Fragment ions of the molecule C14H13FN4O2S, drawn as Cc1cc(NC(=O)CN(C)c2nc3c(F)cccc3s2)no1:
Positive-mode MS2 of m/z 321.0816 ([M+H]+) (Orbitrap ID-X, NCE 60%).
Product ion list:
134.006 3 C7H4NS+
154.012 51 C7H5FNS+
162.012 6
168.028 6
195.039 100 C9H8FN2S+
223.034 2 C10H8FN2OS+
